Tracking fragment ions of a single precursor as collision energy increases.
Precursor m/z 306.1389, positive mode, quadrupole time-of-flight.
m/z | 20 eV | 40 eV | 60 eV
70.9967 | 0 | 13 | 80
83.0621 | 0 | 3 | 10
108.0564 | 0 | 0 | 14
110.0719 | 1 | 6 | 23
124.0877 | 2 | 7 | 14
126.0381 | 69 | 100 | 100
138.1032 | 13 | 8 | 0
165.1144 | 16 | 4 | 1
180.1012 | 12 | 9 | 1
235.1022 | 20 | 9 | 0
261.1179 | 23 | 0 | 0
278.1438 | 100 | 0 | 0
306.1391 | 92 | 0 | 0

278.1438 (C13H20N5S+) is most intense at low collision energy but is overtaken by 126.0381 (C6H8NS+) at high collision energy.
Adduct	[M+H]+
Formula	C14H19N5OS
Smiles	CCc1nc(CN2CCN(c3cnn(C)c3)C(=O)C2)cs1
